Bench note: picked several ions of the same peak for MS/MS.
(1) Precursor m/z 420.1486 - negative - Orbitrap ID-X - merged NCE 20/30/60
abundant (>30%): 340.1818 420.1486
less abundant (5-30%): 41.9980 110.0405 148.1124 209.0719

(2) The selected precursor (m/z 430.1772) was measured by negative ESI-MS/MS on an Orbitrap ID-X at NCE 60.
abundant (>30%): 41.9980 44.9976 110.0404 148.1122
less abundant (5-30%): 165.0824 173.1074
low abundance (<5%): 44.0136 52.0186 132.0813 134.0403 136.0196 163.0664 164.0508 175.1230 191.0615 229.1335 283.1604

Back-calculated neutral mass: 385.1792 from 420.1486 as [M+Cl]-, 385.1790 from 430.1772 as [M+HCOO]-.
formula: C21H24FN3O3
fragments: from the [M+HCOO]- precursor, 173.1074 C11H13N2-, 148.1122 C10H14N-, 110.0404 C6H5FN-, 44.9976 CHO2-, 41.9980 CNO-
smiles: CC(C)(C)c1ccc(NC(=O)NCC2CN(c3ccc(F)cc3)C(=O)O2)cc1
